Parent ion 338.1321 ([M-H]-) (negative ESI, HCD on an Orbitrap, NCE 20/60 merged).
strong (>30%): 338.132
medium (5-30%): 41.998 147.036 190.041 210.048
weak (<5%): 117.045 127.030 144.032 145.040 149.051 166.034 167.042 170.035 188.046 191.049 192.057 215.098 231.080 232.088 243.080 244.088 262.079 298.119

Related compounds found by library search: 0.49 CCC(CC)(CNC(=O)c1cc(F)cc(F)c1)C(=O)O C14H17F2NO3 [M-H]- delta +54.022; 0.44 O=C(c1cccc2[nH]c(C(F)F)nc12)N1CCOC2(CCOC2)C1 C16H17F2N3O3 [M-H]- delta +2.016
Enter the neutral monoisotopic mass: 339.1394
Formula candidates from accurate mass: C16H19F2N3O3 (-0.2 ppm), C14H21F4N3S (+0.4 ppm), C11H25N5O3S2 (-1.5 ppm); 27 CHNOPSFCl formulas within 5 ppm
Suggest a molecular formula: C16H19F2N3O3
Precursor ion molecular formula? C16H18F2N3O3-
Fragment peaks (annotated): 147.036 C8H4FN2-, 145.040 C8H5N2O-, 41.998 CNO-
Equivalents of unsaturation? 8
Assigned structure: O=C(NC1(CCO)CCOCC1)c1cccc2[nH]c(C(F)F)nc12
